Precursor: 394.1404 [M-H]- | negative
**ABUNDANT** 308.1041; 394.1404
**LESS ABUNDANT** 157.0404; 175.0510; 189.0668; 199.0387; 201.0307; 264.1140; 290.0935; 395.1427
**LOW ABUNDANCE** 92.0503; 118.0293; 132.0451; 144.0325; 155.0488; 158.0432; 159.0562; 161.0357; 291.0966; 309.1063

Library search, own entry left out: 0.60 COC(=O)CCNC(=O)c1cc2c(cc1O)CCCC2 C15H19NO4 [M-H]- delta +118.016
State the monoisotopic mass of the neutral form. 395.1481
Assigned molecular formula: C21H21N3O5
Which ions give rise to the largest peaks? 308.1041 C17H14N3O3-; 290.0935 C17H12N3O2-; 264.1140 C16H14N3O-; 201.0307 C10H5N2O3-; 199.0387 C12H7O3-; 175.0510 C9H7N2O2-; 161.0357 C8H5N2O2-; 157.0404 C9H5N2O-
Translate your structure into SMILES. COC(=O)CCN(Cc1ccccc1)C(=O)Cn1c(=O)[nH]c2ccccc2c1=O
Instrument: Bruker timsTOF Pro 2
Which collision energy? 20/40/60 eV combined
CCS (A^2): 189.0
